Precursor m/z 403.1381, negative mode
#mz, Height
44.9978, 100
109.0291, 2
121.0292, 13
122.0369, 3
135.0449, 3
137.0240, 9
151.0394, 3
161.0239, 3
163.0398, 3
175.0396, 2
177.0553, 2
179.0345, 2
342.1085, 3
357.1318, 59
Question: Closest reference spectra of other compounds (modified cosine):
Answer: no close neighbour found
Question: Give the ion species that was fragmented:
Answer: [M+HCOO]-
Question: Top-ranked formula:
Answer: C20H22O6
Question: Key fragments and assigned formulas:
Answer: 357.1318 C20H21O6-, 163.0398 C9H7O3-, 151.0394 C8H7O3-, 137.0240 C7H5O3-, 121.0292 C7H5O2-
Question: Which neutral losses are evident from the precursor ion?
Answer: CH2O2 (formic acid from the adduct) to 357.1318
Question: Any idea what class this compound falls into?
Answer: Furanoid lignans
Question: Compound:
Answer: Clemaphenol A
Question: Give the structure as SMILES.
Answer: COc1ccc(C2OCC3C(c4ccc(OC)c(O)c4)OCC23)cc1O
Question: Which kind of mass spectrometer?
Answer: Orbitrap ID-X
Question: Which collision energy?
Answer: merged NCE 15/20/60
